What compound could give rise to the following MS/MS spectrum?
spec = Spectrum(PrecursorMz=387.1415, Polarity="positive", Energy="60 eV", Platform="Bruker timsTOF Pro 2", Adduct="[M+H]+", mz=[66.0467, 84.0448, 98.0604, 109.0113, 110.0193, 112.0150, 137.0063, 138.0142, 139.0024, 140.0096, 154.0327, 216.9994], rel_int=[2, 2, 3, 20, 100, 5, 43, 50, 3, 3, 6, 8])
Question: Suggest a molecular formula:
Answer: C17H26N2O4S2
Question: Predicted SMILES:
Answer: Cc1sc(C(=O)NC2CCC(=O)NC2C(C)(C)C)cc1CS(C)(=O)=O
